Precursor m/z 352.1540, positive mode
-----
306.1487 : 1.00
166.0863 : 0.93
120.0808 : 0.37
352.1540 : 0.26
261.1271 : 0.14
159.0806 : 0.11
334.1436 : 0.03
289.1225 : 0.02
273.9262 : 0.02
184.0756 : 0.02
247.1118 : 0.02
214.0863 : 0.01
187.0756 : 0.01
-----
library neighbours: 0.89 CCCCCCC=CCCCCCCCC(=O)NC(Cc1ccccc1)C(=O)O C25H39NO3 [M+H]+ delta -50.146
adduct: [M+H]+
candidate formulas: C19H23F2NOS (-0.3 ppm), C13H22F5NO4 (-0.5 ppm), C21H21NO4 (-1.0 ppm); 31 CHNOPSFCl formulas within 5 ppm
formula: C21H21NO4
fragments: 306.1487 C20H20NO2+; 166.0863 C9H12NO2+; 120.0808 C8H10N+
smiles: Cc1cc2occ(CC(=O)NC(Cc3ccccc3)C(=O)O)c2cc1C
instrument: Orbitrap ID-X
collision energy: NCE 15
